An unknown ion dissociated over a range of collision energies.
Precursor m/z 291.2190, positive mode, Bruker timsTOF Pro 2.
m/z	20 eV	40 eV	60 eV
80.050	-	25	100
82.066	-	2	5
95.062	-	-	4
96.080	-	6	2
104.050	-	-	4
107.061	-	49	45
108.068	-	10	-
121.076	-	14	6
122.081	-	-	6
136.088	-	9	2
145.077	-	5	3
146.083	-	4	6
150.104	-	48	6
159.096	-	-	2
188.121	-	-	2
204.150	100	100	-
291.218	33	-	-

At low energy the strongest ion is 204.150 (C12H18N3+), but at high energy 80.050 (C5H6N+) outgrows it.
ADDUCT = [M+H]+
FRAGMENTS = 204.150 C12H18N3+, 150.104 C8H12N3+, 121.076 C7H9N2+, 107.061 C6H7N2+, 80.050 C5H6N+
FORMULA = C16H26N4O
NAME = 4-({2-[(morpholin-4-yl)methyl]piperidin-1-yl}methyl)pyridin-2-amine
SMILES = Nc1cc(CN2CCCCC2CN2CCOCC2)ccn1
